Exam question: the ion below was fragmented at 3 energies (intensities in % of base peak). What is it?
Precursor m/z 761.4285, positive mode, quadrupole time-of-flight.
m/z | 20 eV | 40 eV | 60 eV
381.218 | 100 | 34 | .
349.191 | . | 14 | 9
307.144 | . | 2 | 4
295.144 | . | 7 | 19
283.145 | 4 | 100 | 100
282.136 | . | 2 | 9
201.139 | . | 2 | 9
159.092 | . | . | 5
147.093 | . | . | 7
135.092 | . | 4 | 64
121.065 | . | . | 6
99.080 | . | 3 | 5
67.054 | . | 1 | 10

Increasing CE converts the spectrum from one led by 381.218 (C23H29N2O3+) to one led by 283.145 (C17H19N2O2+).
{"adduct": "[2M+H]+", "fragments": "381.218 C23H29N2O3+; 349.191 C22H25N2O2+; 295.144 C18H19N2O2+; 283.145 C17H19N2O2+; 135.092 C8H11N2+; 67.054 C5H7+", "formula": "C23H28N2O3", "smiles": "COCC(Nc1ccc2c(c1)N(C(=O)Cc1cccc(OC)c1)CC2)C1CC1", "name": "1-{6-[(1-cyclopropyl-2-methoxyethyl)amino]-2,3-dihydro-1H-indol-1-yl}-2-(3-methoxyphenyl)ethan-1-one"}
